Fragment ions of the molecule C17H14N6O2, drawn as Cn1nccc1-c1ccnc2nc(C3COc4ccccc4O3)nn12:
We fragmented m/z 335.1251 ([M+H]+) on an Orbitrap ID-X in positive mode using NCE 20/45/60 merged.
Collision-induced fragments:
121.028	143	C7H5O2+
159.067	98
177.077	146
215.104	201	C10H11N6+
227.104	937	C11H11N6+
335.125	999	C17H15N6O2+
